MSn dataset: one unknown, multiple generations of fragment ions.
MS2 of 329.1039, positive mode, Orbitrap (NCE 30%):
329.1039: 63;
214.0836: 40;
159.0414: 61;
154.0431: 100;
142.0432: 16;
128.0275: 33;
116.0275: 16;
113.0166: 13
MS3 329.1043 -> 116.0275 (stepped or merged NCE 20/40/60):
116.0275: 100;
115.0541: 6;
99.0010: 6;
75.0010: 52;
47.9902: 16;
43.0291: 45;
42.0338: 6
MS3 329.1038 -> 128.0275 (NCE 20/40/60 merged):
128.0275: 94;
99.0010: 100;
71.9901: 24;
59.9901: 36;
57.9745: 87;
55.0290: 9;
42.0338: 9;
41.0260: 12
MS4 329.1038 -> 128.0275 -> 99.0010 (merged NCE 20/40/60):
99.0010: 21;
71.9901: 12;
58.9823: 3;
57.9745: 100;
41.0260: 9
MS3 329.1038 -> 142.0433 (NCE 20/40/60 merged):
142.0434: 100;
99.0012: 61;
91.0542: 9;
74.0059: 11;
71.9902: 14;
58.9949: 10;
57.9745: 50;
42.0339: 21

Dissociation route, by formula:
C14H16F3N4S+ -(C11H10F3N)-> C3H6N3S+
C14H16F3N4S+ -(C10H10F3N)-> C4H6N3S+ -(CH3N)-> C3H3N2S+
C14H16F3N4S+ -(C9H8F3N)-> C5H8N3S+
Q: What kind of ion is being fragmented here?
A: [M+H]+
Q: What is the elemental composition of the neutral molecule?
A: C14H15F3N4S
Q: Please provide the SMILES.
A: Cc1nnc(N2CC(NCc3cccc(C(F)(F)F)c3)C2)s1
